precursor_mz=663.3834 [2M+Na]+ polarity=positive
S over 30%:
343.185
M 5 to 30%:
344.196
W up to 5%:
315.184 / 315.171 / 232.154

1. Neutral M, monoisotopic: 320.1961
2. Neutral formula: C15H24N6O2
3. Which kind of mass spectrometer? Bruker timsTOF Pro 2
4. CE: 40 eV
5. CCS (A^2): 248.5
